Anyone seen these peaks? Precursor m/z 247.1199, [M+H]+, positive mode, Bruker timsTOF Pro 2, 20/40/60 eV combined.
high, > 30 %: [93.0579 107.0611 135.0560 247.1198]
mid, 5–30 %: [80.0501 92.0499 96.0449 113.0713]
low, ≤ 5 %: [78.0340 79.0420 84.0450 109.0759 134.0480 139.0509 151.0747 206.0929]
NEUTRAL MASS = 246.1117
PRECURSOR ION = C12H15N4O2+
FORMULA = C12H14N4O2
RDBE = 8
SMILES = c1c(C)noc1CNC(=O)NCc1ccncc1
